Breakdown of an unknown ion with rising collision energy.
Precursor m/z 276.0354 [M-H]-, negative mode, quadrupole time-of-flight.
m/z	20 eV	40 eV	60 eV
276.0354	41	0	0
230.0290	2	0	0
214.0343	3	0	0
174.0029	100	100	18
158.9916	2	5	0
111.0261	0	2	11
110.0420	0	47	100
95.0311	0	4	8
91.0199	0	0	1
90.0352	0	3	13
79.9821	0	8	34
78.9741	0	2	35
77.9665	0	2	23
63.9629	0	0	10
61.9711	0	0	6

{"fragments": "174.0029 C6H5FNO2S-, 79.9821 H2NO2S-, 78.9741 HNO2S-, 77.9665 NO2S-", "formula": "C10H12FNO5S", "smiles": "C(=O)(O)C(C)(O)CNS(=O)(=O)c1ccc(F)cc1"}
